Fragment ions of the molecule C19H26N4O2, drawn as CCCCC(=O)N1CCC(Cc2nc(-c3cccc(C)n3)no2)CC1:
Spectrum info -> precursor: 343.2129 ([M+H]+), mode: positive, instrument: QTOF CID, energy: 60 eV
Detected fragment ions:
High, above 30% of base peak | 82.0656 [C5H8N+], 134.0720 [C7H8N3+], 92.0499 [C6H6N+]
Mid, 5-30% | 119.0612 [C7H7N2+], 80.0497 [C5H6N+], 83.0495 [C5H7O+], 135.0558 [C7H7N2O+]
Low, below 5% | 145.0769, 126.0918 [C7H12NO+], 96.0811 [C6H10N+], 98.0964 [C6H12N+]
